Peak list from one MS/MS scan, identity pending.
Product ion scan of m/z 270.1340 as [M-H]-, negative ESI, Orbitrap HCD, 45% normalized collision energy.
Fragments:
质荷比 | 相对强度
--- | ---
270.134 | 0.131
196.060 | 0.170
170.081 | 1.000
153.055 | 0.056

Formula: C13H21NO5
Smiles: O=C(O)C1C2CCC(CC2O)N1C(=O)OC(C)(C)C
